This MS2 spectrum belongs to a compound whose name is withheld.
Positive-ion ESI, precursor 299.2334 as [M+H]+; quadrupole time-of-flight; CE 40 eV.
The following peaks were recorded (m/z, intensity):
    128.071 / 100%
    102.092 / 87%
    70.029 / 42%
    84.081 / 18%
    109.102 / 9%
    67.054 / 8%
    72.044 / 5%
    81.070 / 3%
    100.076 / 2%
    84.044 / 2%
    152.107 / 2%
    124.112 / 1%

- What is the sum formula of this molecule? C16H30N2O3
- Structure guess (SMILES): CCOC(CCNC(=O)N1CCOC(C)C1)C1CCCC1
